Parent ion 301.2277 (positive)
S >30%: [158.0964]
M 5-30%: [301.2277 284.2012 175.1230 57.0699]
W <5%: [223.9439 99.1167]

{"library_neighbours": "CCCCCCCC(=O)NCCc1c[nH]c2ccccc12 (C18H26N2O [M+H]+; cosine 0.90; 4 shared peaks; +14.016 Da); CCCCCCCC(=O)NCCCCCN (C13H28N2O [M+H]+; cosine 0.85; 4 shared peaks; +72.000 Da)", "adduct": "[M+H]+", "candidate_formulas": "C19H28N2O (+0.9 ppm), C9H26F2N8O (+2.2 ppm), C16H29FN2O2 (-2.9 ppm), C17H33O2P (-4.6 ppm)", "formula": "C19H28N2O", "fragments": "175.1230 C11H15N2+; 158.0964 C11H12N+; 57.0699 C4H9+", "diagnostic_ions": "57.0699 = butyl cation", "smiles": "CCCC(CCC)C(=O)NCCc1c[nH]c2ccc(C)cc12", "instrument": "Orbitrap ID-X", "collision_energy": "NCE 20%"}
